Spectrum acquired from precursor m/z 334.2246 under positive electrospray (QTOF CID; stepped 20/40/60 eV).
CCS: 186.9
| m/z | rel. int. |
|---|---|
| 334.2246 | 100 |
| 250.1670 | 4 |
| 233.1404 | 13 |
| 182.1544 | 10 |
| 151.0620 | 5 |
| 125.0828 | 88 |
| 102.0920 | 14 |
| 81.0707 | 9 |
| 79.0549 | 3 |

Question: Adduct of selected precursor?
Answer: [M+H]+
Question: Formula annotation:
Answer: C17H27N5O2
Question: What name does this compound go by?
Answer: N-(4-cyclopropyl-4H-1,2,4-triazol-3-yl)-4-(2,2-dimethylpropanamido)cyclohexane-1-carboxamide
Question: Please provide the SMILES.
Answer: CC(C)(C)C(=O)NC1CCC(C(=O)Nc2nncn2C2CC2)CC1
